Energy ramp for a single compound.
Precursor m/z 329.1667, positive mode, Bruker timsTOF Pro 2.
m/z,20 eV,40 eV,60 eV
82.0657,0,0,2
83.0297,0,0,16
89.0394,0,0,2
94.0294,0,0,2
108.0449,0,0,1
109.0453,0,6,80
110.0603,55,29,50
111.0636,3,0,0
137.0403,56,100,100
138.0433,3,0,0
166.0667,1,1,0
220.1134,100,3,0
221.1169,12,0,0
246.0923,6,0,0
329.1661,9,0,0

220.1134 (C13H15FNO+) dominates at low energy and 137.0403 (C8H6FO+) at high energy.
Question: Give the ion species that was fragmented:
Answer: [M+H]+
Question: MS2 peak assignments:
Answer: 220.1134 C13H15FNO+, 137.0403 C8H6FO+, 110.0603 C6H8NO+, 109.0453 C7H6F+
Question: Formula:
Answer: C19H21FN2O2
Question: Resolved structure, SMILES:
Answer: Cc1ccc(F)c(C(=O)N2CCC(Oc3ccncc3C)CC2)c1
